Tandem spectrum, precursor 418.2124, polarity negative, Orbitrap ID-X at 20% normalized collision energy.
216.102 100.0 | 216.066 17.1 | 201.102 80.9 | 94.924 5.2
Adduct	[M-H]-
Candidate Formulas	C20H38ClN3S2 (+0.3 ppm), C23H31F2N3S (-2.4 ppm), C25H29N3O3 (-2.9 ppm); 43 CHNOPSFCl formulas within 5 ppm
Formula	C25H29N3O3
Smiles	C1(C(=O)Nc2cccc(N3CC(C(=O)Nc4ccc(C(C)C)cc4)CC3=O)c2)CCC1
Name	1-(3-CYCLOBUTANEAMIDOPHENYL)-5-OXO-N-[4-(PROPAN-2-YL)PHENYL]PYRROLIDINE-3-CARBOXAMIDE
